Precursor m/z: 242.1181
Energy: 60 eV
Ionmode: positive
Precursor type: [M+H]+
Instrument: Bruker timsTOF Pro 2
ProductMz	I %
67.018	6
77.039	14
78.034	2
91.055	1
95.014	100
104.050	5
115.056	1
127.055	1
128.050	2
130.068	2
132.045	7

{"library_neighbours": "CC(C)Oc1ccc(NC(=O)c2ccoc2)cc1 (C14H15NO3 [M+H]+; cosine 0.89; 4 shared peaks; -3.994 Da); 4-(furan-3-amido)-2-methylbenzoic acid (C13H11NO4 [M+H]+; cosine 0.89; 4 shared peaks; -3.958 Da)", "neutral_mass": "241.1103", "formula": "C15H15NO2", "precursor_ion": "C15H16NO2+", "fragments": "132.045 C8H6NO+; 104.050 C7H6N+; 95.014 C5H3O2+; 77.039 C6H5+; 67.018 C4H3O+", "groups": "amide; benzene ring; furan", "name": "N-[2-(but-3-en-1-yl)phenyl]furan-3-carboxamide", "smiles": "C=CCCc1ccccc1NC(=O)c1ccoc1"}
